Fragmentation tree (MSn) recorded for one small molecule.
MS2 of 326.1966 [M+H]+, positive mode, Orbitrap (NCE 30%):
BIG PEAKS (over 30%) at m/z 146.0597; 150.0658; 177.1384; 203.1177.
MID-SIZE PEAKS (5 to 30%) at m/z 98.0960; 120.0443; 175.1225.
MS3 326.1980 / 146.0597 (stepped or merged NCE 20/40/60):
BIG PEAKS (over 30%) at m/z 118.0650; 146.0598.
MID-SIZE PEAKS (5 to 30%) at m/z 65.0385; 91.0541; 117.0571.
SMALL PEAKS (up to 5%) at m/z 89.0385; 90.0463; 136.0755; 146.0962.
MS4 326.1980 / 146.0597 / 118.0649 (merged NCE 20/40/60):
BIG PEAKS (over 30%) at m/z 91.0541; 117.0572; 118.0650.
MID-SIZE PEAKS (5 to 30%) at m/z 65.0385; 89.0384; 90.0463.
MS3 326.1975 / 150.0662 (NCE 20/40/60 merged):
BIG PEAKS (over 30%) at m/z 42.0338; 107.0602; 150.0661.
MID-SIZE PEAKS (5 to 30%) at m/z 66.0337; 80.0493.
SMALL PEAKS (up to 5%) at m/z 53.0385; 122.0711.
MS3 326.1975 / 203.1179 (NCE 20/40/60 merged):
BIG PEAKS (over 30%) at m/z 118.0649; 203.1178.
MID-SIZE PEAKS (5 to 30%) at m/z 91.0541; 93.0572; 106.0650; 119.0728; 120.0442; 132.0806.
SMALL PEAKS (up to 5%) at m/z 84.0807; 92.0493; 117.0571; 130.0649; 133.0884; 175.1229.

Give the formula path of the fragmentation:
C18H24N5O+, minus C9H16N4 gives C9H8NO+, minus CO gives C8H8N+
C18H24N5O+, minus C11H16N2 gives C7H8N3O+
C18H24N5O+, minus C6H9N3 gives C12H15N2O+
- what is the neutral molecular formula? C18H23N5O
- Structure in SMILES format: Cc1nccc(CNC(=O)N2CCCCCC2c2ccncc2)n1
